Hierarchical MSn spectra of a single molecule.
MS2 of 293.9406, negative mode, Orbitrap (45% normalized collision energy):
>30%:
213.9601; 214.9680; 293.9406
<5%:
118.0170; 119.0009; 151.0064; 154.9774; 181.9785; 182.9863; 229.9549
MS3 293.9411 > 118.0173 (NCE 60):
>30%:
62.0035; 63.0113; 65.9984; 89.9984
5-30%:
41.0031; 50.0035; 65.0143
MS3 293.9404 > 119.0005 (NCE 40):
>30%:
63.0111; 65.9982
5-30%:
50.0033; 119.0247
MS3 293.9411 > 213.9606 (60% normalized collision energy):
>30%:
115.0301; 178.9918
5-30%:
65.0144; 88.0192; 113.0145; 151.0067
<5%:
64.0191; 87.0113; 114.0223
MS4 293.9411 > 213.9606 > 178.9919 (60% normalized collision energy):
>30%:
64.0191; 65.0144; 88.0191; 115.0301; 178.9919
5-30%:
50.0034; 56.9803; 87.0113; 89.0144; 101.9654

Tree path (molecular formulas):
C7H5ClN3O4S2- -(H2NO2S)-> C7H3ClN2O2S- -(Cl)-> C7H3N2O2S-
Question: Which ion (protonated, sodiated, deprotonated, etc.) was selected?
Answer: [M-H]-
Question: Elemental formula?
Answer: C7H6ClN3O4S2
Question: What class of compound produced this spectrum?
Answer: Benzothiadiazines
Question: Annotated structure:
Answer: NS(=O)(=O)c1cc2c(cc1Cl)NC=NS2(=O)=O
Question: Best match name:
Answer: chlorothiazide
